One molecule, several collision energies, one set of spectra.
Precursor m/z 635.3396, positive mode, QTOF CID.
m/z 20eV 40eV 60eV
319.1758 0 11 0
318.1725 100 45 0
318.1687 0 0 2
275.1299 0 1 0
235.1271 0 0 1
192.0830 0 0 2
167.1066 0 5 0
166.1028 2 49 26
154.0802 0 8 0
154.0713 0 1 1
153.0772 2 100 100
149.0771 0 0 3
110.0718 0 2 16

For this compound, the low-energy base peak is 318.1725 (C16H21FN5O+) and the high-energy base peak is 153.0772 (C6H9N4O+).
Adduct	[2M+H]+
Fragments	318.1725 C16H21FN5O+, 166.1028 C10H13FN+, 153.0772 C6H9N4O+, 110.0718 C5H8N3+
Formula	C16H20FN5O
Smiles	CC(NC(=O)N1CCC(c2cccc(F)c2)C1)c1nncn1C
